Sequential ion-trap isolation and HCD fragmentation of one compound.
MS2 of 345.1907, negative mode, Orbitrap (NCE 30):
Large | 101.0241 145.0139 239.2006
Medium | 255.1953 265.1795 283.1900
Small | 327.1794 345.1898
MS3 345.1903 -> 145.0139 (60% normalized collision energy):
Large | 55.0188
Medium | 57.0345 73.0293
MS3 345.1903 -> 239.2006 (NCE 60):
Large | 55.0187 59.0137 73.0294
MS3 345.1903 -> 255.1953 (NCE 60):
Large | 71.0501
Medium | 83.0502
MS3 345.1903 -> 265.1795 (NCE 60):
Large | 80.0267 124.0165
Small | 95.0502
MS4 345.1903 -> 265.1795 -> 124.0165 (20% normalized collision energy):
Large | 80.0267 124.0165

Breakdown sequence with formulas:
C17H29O7- -(C12H24O2)-> C5H5O5-
C17H29O7- -(C2H2O5)-> C15H27O2-
C17H29O7- -(C2H2O4)-> C15H27O3-
C17H29O7- -(CH4O4)-> C16H25O3- -(C10H21)-> C6H4O3-
ADDUCT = [M-H]-
FORMULA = C17H30O7
NP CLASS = Fatty acids > Fatty Acids and Conjugates
SMILES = CCCCCCCCCCC(C(=O)O)C(O)(CCC(=O)O)C(=O)O
NAME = (3S,4S)-3-hydroxytetradecane-1,3,4-tricarboxylic acid
